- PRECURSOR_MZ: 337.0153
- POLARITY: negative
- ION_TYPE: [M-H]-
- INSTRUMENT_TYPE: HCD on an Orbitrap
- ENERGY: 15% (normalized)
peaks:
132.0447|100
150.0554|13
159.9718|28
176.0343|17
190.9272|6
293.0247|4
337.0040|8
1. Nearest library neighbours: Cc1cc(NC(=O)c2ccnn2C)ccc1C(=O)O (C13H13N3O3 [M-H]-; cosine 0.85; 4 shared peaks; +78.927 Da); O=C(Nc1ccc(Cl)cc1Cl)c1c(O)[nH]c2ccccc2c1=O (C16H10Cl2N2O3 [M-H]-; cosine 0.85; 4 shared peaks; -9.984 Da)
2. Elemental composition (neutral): C15H12Cl2N2O3
3. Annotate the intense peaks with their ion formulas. 293.0247 C14H11Cl2N2O-; 150.0554 C8H8NO2-
4. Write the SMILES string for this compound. Clc1ccc(NC(=O)Nc2ccc(CC(=O)O)cc2)c(Cl)c1
